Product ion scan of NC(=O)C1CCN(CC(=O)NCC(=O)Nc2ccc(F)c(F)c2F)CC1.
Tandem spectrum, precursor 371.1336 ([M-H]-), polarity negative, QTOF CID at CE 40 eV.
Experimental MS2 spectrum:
| m/z | rel. int. | ion |
|---|---|---|
| 127.088 | 16 | C6H11N2O- |
| 146.023 | 44 | C6H3F3N- |
| 154.011 | 100 | C7H2F2NO- |
| 154.016 | 13 |  |
| 156.027 | 24 | C7H4F2NO- |
| 183.038 | 48 | C8H5F2N2O- |
| 203.044 | 7 | C8H6F3N2O- |
CCS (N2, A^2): 180.7
